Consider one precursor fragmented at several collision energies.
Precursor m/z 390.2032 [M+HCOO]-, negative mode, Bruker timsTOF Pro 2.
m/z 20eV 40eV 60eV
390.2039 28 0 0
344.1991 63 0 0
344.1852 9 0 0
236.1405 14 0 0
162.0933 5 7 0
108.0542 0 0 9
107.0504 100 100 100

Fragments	344.1991 C19H26N3O3-; 236.1405 C12H18N3O2-; 107.0504 C7H7O-
Formula	C19H27N3O3
Smiles	Cc1cccc(OC(C)CNC(=O)NC(C)Cc2c(C)noc2C)c1
